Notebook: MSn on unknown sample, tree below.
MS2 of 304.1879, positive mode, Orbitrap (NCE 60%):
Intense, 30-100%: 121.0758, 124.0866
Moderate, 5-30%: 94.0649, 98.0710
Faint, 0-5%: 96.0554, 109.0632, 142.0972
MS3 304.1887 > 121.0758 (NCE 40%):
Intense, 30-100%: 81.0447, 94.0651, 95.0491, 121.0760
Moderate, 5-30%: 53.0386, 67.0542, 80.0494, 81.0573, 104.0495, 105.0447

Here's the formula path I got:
C14H22N7O+ -(C7H13N5O)-> C7H9N2+
What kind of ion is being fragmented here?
[M+H]+
Molecular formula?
C14H21N7O
What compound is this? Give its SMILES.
[nH]1nc(C(C)NC(=O)NC2CCCc3cn[nH]c32)nc1CC
